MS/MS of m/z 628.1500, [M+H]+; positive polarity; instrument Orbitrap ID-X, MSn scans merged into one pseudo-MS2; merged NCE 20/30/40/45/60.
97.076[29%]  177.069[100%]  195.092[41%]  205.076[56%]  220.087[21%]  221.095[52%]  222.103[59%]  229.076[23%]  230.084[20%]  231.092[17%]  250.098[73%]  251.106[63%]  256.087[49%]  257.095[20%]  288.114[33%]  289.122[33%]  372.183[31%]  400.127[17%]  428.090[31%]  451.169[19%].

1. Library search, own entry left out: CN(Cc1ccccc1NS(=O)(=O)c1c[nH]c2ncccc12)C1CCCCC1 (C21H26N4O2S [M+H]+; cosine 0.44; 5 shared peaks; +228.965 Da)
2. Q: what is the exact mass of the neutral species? 627.1422
3. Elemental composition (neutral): C29H27F2N5O5S2
4. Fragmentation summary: 222.103 C14H12N3+; 205.076 C14H9N2+; 195.092 C13H11N2+; 177.069 C6H13N2O2S+; 97.076 C5H9N2+
5. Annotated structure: COc1ncc(-c2ccc3nccc(C#CCN4CCN(S(C)(=O)=O)CC4)c3c2)cc1NS(=O)(=O)c1ccc(F)cc1F
